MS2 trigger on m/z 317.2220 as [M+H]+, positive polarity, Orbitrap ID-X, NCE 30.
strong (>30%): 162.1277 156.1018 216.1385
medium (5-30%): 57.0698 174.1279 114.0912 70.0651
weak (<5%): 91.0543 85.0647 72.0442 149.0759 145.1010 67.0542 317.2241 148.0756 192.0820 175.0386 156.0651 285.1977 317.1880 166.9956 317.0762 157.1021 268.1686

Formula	C19H28N2O2
Groups	amide, benzene ring, pyrrolidine
Smiles	C1(Cc2ccccc2)CCCN1C(=O)CCNC(=O)C(C)(C)C
